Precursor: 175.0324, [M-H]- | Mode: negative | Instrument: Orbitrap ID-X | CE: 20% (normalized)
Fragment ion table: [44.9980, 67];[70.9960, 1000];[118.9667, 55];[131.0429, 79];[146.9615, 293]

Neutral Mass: 176.0397
Fragments: 131.0429 C5H5F2N2-; 44.9980 CHO2-
Formula: C6H6F2N2O2
Groups: carboxylic acid; pyrazole
Smiles: Cc1cc(C(=O)O)nn1C(F)F
